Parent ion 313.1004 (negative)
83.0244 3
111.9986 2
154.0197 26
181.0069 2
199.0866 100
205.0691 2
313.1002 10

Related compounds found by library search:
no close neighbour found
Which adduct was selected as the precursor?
[M-H]-
Chemical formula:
C17H18N2O2S
Label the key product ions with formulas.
154.0197 C6H6N2OS-
Equivalents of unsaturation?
10
2D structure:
CC(=O)c1sc(NC(=O)c2ccc3c(c2)CCCC3)nc1C
Instrument:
Orbitrap ID-X
Collision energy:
NCE 60
